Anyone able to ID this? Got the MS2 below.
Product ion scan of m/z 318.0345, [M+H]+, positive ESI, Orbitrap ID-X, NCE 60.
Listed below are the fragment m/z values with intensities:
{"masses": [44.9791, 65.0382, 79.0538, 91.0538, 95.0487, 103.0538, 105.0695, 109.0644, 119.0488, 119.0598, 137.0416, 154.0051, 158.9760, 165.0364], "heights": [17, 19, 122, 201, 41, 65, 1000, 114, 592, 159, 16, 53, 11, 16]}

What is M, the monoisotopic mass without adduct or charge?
317.0277
Identify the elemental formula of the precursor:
C16H13ClNO2S+
What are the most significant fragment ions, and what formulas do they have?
119.0488 C8H7O+; 105.0695 C8H9+; 103.0538 C8H7+; 91.0538 C7H7+; 79.0538 C6H7+
Which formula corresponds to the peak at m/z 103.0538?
C8H7+
Loss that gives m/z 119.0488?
C8H6ClNOS
What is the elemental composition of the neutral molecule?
C16H12ClNO2S
rdbe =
11
Functional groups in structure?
ketone; thioether; benzene ring; aryl chloride
Structure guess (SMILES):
c1(C)ccc(C(=O)CSc2nc3cc(Cl)ccc3o2)cc1
